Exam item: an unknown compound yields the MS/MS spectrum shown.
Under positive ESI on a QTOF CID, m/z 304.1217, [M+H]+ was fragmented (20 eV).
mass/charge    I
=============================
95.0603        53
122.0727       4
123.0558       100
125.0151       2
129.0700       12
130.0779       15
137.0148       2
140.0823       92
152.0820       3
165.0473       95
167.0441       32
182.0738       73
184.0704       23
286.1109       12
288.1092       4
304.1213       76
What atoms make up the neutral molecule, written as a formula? C16H18ClN3O. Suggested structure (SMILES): Cc1cc(CC(=O)NCC2(c3ccccc3Cl)CC2)n[nH]1.
